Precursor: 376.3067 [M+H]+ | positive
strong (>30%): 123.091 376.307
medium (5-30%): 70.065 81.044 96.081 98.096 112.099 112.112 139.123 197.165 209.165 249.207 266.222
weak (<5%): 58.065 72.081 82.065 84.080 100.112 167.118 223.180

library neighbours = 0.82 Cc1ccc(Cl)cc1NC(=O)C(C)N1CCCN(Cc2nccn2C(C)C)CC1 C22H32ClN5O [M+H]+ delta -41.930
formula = C21H37N5O
groups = amide; tertiary amine; imidazole
smiles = C1CN(Cc2nccn2C(C)C)CCCN1C(C)C(=O)N1CCCCCC1
instrument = Orbitrap ID-X
collision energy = merged NCE 20/45/60
